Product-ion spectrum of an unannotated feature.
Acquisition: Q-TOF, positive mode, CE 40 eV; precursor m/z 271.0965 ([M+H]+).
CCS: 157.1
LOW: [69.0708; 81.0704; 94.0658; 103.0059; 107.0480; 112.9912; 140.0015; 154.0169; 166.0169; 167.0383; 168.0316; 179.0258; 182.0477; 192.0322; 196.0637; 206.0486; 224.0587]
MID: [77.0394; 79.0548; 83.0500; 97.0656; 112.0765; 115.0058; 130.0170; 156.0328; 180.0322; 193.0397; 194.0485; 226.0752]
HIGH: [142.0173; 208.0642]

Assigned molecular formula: C11H15ClN4O2
What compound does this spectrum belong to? 2-[1-(5-chloropyrimidin-2-yl)piperidin-4-yl]-2-hydroxyacetamide
Suggested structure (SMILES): NC(=O)C(O)C1CCN(c2ncc(Cl)cn2)CC1
